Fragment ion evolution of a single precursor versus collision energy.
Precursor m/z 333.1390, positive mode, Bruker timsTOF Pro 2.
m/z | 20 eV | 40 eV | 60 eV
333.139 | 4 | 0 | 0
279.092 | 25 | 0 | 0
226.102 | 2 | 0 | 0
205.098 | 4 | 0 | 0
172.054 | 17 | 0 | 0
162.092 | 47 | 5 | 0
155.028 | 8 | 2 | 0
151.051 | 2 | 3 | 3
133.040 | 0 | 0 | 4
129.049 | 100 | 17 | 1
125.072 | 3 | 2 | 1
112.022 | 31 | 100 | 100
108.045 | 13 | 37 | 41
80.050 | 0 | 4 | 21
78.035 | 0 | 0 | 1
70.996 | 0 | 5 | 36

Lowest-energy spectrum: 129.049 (C5H9N2S+) on top. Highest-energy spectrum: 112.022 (C5H6NS+) on top.
1. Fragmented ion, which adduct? [M+H]+
2. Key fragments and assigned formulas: 279.092 C12H15N4O2S+; 172.054 C6H10N3OS+; 162.092 C10H12NO+; 129.049 C5H9N2S+; 112.022 C5H6NS+; 108.045 C6H6NO+; 80.050 C5H6N+
3. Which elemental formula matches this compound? C16H20N4O2S
4. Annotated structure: Cc1nc(CNC(=O)NCc2ccc(OCC3CC3)nc2)cs1
5. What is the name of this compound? 1-{[6-(cyclopropylmethoxy)pyridin-3-yl]methyl}-3-[(2-methyl-1,3-thiazol-4-yl)methyl]urea
